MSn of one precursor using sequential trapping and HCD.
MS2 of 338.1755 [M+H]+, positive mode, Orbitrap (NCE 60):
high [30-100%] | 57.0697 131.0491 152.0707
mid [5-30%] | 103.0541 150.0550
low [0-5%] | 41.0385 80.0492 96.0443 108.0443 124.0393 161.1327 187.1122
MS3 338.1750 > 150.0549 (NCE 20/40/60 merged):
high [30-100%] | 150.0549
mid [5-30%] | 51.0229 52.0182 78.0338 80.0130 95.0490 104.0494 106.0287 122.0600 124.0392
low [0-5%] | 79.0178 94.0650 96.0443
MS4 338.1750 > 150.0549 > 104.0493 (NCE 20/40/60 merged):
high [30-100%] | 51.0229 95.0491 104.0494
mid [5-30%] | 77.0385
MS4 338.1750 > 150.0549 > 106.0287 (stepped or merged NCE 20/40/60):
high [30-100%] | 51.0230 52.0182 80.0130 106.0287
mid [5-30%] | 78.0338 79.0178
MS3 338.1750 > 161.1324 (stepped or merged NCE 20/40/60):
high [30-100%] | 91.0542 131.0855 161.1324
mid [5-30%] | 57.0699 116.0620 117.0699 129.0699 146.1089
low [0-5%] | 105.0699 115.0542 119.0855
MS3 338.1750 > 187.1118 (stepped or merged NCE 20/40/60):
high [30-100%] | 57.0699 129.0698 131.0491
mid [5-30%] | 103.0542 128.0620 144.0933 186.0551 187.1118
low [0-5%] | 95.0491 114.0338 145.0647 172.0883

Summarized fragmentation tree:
C21H24NO3+ -(C13H16O)-> C8H8NO2+ -(CH2O2)-> C7H6N+
C21H24NO3+ -(C13H16O)-> C8H8NO2+ -(C2H4O)-> C6H4NO+
C21H24NO3+ -(C9H7NO3)-> C12H17+
C21H24NO3+ -(C8H9NO2)-> C13H15O+
Formula: C21H23NO3
Class: Phenylpropanoids and polyketides > Cinnamic acids and derivatives > Cinnamic acid amides
Smiles: CC(C)(C)c1ccc(C=CC(=O)Nc2ccc3c(c2)OCCO3)cc1
